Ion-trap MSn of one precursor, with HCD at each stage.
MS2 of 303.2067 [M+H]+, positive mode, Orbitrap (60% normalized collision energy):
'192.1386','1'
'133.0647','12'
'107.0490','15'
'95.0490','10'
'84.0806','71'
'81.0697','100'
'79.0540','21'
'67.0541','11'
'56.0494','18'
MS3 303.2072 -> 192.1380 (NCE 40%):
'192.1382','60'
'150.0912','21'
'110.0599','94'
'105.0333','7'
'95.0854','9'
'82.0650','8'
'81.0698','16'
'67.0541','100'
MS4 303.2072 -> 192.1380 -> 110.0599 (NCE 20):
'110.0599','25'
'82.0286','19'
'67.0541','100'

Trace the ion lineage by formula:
C18H27N2O2+ -(C6H9NO)-> C12H18NO+ -(C6H10)-> C6H8NO+
Q: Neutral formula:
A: C18H26N2O2
Q: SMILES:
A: NC1CCC(C(=O)N2CCC(Oc3ccccc3)CC2)CC1
